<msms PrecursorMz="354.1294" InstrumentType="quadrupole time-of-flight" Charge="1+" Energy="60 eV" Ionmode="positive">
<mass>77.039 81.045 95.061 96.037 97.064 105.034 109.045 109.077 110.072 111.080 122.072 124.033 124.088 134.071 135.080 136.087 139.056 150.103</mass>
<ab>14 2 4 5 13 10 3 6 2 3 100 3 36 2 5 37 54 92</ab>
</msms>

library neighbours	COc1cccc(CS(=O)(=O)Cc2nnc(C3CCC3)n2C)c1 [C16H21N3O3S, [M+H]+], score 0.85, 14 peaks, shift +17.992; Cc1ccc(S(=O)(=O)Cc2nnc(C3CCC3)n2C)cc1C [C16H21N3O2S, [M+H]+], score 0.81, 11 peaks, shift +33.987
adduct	[M+H]+
neutral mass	353.1209
formula	C16H20FN3O3S
precursor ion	C16H21FN3O3S+
fragments	150.103 C8H12N3+; 139.056 C8H8FO+; 136.087 C7H10N3+; 122.072 C6H8N3+; 109.045 C7H6F+; 105.034 C7H5O+; 96.037 C6H5F+; 77.039 C6H5+
groups	sulfone; methoxy; benzene ring; aryl fluoride
smiles	COc1ccc(CS(=O)(=O)Cc2nnc(C3CCC3)n2C)cc1F
